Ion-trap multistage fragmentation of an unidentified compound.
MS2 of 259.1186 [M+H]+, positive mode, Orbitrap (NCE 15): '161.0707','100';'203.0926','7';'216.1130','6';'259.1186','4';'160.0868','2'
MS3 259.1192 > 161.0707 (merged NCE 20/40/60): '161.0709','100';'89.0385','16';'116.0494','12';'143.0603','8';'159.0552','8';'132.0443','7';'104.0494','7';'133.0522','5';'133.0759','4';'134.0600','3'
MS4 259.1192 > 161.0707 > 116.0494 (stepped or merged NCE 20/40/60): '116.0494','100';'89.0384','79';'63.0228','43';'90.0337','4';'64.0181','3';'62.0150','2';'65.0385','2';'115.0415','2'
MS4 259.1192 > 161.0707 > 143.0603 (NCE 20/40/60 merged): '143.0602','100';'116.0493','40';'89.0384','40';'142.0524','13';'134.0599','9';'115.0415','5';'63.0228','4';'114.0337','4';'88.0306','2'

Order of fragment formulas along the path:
C13H15N4O2+ -(C4H6N2O)-> C9H9N2O+ -(CH3NO)-> C8H6N+
C13H15N4O2+ -(C4H6N2O)-> C9H9N2O+ -(H2O)-> C9H7N2+
Give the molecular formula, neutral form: C13H14N4O2. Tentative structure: CCc1nc(CNc2cccc3c2C(=O)NC3)no1.
